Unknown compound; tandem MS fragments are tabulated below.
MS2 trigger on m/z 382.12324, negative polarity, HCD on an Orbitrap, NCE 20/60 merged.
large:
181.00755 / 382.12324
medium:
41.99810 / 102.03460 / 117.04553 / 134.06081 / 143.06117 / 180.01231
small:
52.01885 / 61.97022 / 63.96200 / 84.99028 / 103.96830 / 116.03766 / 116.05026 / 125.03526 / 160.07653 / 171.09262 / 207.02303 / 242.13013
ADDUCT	[M-H]-
NEUTRAL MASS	383.1304
PRECURSOR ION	C20H20N3O3S-
FRAGMENTS	181.00755 C7H5N2O2S-; 180.01231 C8H6NO2S-; 134.06081 C8H8NO-; 117.04553 C7H5N2-; 102.03460 C7H4N-
DIAGNOSTIC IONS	41.99810 = cyanate
FORMULA	C20H21N3O3S
RDBE	12
GROUPS	amide, sulfonamide, benzene ring, piperidine
SMILES	Cc1ccc(C(=O)N2CCC(N=C3NS(=O)(=O)c4ccccc43)CC2)cc1
